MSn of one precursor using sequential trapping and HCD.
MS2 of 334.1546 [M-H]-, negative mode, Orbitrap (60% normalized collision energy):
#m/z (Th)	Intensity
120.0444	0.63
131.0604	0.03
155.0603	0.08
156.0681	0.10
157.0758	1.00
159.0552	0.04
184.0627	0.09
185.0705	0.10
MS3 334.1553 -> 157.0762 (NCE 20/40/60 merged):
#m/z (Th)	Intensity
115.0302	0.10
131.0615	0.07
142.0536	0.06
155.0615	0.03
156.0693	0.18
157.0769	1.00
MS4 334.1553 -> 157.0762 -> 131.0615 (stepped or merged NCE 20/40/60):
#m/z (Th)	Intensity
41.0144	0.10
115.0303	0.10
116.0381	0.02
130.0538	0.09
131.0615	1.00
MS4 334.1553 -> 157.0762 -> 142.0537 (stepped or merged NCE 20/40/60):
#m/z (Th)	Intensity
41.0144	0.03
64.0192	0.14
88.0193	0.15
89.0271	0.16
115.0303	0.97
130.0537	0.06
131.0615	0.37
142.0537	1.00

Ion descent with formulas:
C20H20N3O2- -(C10H11NO2)-> C10H9N2- -(C2H2)-> C8H7N2-
C20H20N3O2- -(C10H11NO2)-> C10H9N2- -(CH3)-> C9H6N2-
{"formula": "C20H21N3O2", "smiles": "CCOc1ccc(N2CC(c3nc4ccc(C)cc4[nH]3)CC2=O)cc1"}
